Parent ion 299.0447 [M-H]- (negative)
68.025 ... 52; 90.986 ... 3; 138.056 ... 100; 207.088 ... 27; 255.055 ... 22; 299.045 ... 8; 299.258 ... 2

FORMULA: C10H12N4O5S
FRAGMENTS: 255.055 C9H11N4O3S-, 207.088 C9H11N4O2-, 138.056 C7H8NO2-, 68.025 C2H2N3-
SMILES: CC1(Cn2ccnn2)C(C(=O)O)N2C(=O)CC2S1(=O)=O
NAME: Tazobactam
INSTRUMENT: Orbitrap ID-X
COLLISION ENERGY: 15% (normalized)
